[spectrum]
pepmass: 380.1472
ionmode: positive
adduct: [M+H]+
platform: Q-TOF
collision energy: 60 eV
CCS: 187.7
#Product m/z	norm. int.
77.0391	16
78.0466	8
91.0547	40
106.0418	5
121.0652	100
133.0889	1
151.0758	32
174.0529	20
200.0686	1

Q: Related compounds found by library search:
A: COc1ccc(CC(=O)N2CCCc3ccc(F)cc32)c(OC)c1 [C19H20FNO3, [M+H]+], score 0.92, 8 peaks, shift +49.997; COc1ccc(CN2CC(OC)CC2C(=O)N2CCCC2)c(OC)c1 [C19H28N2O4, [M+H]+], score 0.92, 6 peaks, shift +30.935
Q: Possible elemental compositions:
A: C20H20F3NO3 (+1.0 ppm), C10H27ClFN7OS2 (+2.2 ppm), C10H21F4N7O2S (-3.8 ppm), C26H18FNO (+7.1 ppm); 101 CHNOPSFCl formulas within 10 ppm
Q: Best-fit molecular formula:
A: C20H20F3NO3
Q: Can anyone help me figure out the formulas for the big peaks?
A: 174.0529 C8H7F3N+, 151.0758 C9H11O2+, 121.0652 C8H9O+, 106.0418 C7H6O+, 91.0547 C7H7+, 78.0466 C6H6+, 77.0391 C6H5+
Q: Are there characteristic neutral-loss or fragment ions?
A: 121.0652 = methoxybenzyl; 91.0547 = benzyl/tropylium; 77.0391 = phenyl
Q: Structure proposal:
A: COc1ccc(CC(=O)N2CCCc3cc(C(F)(F)F)ccc32)c(OC)c1
